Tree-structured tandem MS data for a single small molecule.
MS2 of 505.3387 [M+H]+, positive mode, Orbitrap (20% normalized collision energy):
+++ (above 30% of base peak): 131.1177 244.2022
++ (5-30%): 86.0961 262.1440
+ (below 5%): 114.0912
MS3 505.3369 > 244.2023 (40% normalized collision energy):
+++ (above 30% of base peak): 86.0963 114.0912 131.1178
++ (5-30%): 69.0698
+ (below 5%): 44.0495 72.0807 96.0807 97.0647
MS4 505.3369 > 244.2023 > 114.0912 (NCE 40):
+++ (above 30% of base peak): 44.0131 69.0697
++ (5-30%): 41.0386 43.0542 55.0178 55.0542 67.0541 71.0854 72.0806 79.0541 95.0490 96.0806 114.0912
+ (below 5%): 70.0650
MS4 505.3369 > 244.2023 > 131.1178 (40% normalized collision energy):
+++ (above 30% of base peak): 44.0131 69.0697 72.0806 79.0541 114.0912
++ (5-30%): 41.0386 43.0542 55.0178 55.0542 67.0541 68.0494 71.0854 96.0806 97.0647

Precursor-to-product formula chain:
C27H45N4O5+ -(C15H19NO3)-> C12H26N3O2+ -(C6H14N2O)-> C6H12NO+
C27H45N4O5+ -(C15H19NO3)-> C12H26N3O2+ -(C6H11NO)-> C6H15N2O+
formula	C27H44N4O5
smiles	CCCCCC(=O)NC(Cc1ccc(O)cc1)C(=O)NC(C(=O)NCCCCCC(N)=O)C(C)CC
name	dihexa
